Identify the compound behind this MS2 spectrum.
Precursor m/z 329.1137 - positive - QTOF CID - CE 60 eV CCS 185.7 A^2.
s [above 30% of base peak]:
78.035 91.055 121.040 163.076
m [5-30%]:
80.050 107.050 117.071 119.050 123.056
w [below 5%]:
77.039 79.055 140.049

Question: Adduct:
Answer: [M+H]+
Question: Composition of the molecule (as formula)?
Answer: C17H16N2O5
Question: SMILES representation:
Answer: CC(NC(=O)c1ccc(C(=O)O)nc1)c1ccc2c(c1)OCCO2
